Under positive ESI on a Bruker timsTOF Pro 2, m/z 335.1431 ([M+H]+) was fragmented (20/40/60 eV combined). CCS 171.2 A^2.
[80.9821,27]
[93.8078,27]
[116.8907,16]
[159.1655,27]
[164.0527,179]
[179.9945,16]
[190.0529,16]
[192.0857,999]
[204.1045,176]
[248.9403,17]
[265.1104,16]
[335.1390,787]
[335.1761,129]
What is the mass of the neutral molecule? 334.1351. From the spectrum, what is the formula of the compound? C17H22N2O3S. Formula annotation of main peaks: 192.0857 C11H14NS+; 164.0527 C9H10NS+. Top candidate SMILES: O=C(COC(=O)C(c1ccccc1)N1CCSCC1)NC1CC1.
